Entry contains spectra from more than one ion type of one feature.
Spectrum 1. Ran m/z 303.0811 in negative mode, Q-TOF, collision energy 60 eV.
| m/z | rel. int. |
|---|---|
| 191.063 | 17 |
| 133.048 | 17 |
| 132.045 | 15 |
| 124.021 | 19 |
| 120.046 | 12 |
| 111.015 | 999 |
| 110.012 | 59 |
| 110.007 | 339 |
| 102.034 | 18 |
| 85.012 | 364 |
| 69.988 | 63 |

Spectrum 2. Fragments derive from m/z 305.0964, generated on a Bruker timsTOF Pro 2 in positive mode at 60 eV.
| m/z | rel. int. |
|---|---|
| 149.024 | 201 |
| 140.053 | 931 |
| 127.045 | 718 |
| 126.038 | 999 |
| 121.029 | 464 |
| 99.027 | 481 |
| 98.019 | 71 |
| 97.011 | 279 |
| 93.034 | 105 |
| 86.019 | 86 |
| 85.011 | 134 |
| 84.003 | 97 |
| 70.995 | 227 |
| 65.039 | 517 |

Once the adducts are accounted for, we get 304.0884 from 303.0811 as [M-H]-, 304.0891 from 305.0964 as [M+H]+.
FORMULA: C15H16N2O3S
FRAGMENTS: from the [M+H]+ precursor, 140.053 C7H10NS+; 127.045 C6H9NS+; 126.038 C6H8NS+; 121.029 C7H5O2+; 97.011 C5H5S+
SMILES: Cc1nc(C)c(CCNC(=O)c2cccc(C(=O)O)c2)s1
NAME: 3-{[2-(2,4-dimethyl-1,3-thiazol-5-yl)ethyl]carbamoyl}benzoic acid
